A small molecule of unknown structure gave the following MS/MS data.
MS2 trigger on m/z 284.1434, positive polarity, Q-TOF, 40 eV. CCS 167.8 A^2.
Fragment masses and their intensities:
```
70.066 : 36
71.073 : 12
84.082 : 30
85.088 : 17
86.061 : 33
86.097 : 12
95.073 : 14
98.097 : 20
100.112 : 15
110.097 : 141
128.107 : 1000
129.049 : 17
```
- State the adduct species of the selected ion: [M+H]+
- Empirical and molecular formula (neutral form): C13H21N3O2S
- Which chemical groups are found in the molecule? amide, tertiary amine, morpholine, thiazole
- Identify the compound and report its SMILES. Cc1nc(NC(=O)CN2CC(C)OC(C)C2)sc1C
